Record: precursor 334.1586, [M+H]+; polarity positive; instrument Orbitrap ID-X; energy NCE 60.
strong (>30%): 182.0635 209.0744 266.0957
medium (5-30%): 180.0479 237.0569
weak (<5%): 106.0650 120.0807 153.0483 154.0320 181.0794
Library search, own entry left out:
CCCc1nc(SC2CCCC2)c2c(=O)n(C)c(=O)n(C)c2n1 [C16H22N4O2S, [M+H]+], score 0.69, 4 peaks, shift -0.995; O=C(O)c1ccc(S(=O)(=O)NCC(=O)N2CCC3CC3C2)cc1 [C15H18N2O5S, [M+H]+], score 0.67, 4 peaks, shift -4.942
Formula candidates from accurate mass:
C17H23N3O2S (+0.7 ppm), C14H27ClF3NS (+2.5 ppm), C11H26Cl2FN5O (+4.4 ppm); 25 CHNOPSFCl formulas within 5 ppm
Which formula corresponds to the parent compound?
C17H23N3O2S
What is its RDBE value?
8
Structure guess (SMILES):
CCCc1cnc2c(c1SC1CCCC1)c(=O)n(C)c(=O)n2C
